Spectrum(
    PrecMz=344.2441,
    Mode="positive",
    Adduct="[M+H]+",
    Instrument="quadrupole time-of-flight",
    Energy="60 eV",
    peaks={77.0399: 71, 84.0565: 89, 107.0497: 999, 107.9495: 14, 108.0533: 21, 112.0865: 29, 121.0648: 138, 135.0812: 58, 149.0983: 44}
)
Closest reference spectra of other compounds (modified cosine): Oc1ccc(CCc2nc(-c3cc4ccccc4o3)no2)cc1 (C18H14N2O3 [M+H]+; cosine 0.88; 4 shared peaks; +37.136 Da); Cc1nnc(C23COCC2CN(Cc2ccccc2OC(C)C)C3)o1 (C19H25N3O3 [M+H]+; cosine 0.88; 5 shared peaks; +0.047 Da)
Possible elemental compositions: C19H29N5O (-1.1 ppm), C17H34N3O2P (-5.9 ppm), C13H31F2N5O3 (-7.8 ppm); 12 CHNOPSFCl formulas within 10 ppm
Deduce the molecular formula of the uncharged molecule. C19H29N5O
Any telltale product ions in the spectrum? 107.0497 = hydroxybenzyl, 77.0399 = phenyl
Best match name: 1-[(4-ethoxyphenyl)methyl]-4-[(4-ethyl-5-methyl-4H-1,2,4-triazol-3-yl)methyl]piperazine
Enter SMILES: c1(CN2CCN(Cc3nnc(C)n3CC)CC2)ccc(OCC)cc1
